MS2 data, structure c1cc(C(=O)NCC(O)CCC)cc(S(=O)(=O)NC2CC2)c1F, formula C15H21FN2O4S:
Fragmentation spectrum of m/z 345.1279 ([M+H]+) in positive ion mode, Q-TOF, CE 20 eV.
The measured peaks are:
Short, up to 5%: 201.998
Medium, 5 to 30%: 259.055 345.129
Tall, over 30%: 242.029 327.118
CCS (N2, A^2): 186.3
